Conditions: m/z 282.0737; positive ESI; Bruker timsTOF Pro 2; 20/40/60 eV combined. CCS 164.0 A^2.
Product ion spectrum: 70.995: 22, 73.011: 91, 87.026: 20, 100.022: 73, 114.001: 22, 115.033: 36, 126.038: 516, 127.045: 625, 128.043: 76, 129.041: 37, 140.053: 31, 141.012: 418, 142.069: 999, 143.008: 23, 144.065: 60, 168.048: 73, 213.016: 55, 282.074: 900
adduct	[M+H]+
candidate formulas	C12H15N3OS2 (+2.7 ppm), C10H20NO2PS2 (-3.1 ppm), C7H15F4N3S2 (+7.4 ppm), C8H12F5NO4 (-7.9 ppm); 42 CHNOPSFCl formulas within 10 ppm
formula	C12H15N3OS2
precursor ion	C12H16N3OS2+
fragments	142.069 C7H12NS+; 127.045 C6H9NS+; 126.038 C6H8NS+
smiles	Cc1cnc(NC(=O)c2sc(C(C)C)nc2C)s1
